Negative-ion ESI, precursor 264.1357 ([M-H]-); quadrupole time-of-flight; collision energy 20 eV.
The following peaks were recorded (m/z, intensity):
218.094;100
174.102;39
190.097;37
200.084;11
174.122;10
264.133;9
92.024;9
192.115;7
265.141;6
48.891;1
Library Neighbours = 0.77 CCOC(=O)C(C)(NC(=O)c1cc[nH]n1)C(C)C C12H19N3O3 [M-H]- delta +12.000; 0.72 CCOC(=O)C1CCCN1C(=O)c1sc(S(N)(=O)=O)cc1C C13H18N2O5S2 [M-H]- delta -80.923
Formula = C13H19N3O3
Fragments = 218.094 C11H12N3O2-; 200.084 C11H10N3O-; 190.097 C10H12N3O-; 174.102 C10H12N3-; 92.024 C4H2N3-
Smiles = CCOC(=O)C1(NC(=O)c2cc[nH]n2)CCCCC1
Name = ethyl 1-(1H-pyrazole-3-amido)cyclohexane-1-carboxylate
